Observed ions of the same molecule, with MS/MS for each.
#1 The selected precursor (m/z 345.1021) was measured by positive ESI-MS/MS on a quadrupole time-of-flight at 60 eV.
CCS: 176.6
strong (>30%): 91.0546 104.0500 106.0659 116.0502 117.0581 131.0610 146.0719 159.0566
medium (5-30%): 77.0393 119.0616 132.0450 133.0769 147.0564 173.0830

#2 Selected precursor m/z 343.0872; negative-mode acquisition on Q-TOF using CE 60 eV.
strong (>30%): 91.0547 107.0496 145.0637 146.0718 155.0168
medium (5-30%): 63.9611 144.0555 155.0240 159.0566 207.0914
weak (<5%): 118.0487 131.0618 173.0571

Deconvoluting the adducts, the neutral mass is 344.0948 from 345.1021 as [M+H]+; 344.0945 from 343.0872 as [M-H]-.
1. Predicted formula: C16H16N4O3S
2. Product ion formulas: from the [M+H]+ precursor, 159.0566 C9H7N2O+, 146.0719 C8H8N3+, 106.0659 C7H8N+, 104.0500 C7H6N+, 91.0546 C7H7+
3. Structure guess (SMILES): Cc1ccc(S(=O)(=O)Nc2cccc(-n3cn[nH]c3=O)c2C)cc1
